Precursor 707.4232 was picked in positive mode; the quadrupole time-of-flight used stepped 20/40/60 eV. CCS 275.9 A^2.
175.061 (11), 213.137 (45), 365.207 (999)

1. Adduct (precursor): [2M+Na]+
2. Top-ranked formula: C18H26N6O
3. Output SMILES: c1ccc(CN2CCN(C(=O)NC(C)Cn3cncn3)C(C)C2)cc1
